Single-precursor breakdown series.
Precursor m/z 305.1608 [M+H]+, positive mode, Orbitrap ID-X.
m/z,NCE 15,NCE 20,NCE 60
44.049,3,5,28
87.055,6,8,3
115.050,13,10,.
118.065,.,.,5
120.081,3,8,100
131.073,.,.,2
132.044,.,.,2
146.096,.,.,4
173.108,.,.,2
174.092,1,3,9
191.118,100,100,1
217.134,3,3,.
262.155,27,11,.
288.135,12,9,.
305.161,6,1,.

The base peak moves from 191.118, C11H15N2O+, at the lowest energy to 120.081, C8H10N+, at the highest.
FRAGMENTS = 288.135 C15H18N3O3+; 262.155 C14H20N3O2+; 191.118 C11H15N2O+; 120.081 C8H10N+; 115.050 C4H7N2O2+; 44.049 C2H6N+
FORMULA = C15H20N4O3
SMILES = Cc1ccc(N2CCC(NC(=O)C(C)NC(N)=O)C2=O)cc1
